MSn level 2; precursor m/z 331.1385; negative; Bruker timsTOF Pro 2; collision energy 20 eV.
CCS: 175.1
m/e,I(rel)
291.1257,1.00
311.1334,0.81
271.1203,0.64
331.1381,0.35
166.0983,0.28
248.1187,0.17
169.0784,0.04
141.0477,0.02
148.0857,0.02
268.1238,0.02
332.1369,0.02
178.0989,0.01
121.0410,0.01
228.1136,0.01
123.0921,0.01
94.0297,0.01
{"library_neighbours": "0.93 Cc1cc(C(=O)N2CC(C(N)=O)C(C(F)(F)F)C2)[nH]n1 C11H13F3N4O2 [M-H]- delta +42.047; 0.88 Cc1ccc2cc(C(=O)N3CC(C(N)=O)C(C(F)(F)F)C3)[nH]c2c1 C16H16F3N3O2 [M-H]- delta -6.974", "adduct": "[M-H]-", "candidate_formulas": "C12H16N10O2 (0.0 ppm), C16H25FO4S (+0.1 ppm), C14H19F3N4O2 (-0.7 ppm), C15H24O8 (-4.0 ppm), C14H28ClF2O2P (-7.8 ppm); 50 CHNOPSFCl formulas within 10 ppm", "formula": "C14H19F3N4O2", "name": "(3S,4S)-1-(3-tert-butyl-1H-pyrazole-5-carbonyl)-4-(trifluoromethyl)pyrrolidine-3-carboxamide", "smiles": "CC(C)(C)c1cc(C(=O)N2CC(C(N)=O)C(C(F)(F)F)C2)[nH]n1"}
